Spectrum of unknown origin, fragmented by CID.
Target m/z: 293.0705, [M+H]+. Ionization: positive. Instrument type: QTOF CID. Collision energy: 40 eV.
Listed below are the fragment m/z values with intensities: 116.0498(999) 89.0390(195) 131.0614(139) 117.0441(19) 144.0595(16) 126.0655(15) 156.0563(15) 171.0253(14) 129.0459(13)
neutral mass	292.0630
precursor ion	C12H13N4O3S+
fragments	116.0498 C8H6N+; 89.0390 C7H5+
formula	C12H12N4O3S
rdbe	9
groups	aniline nitrogen, nitrile, sulfonamide, benzene ring
smiles	CCc1nc(NS(=O)(=O)Cc2ccc(C#N)cc2)no1
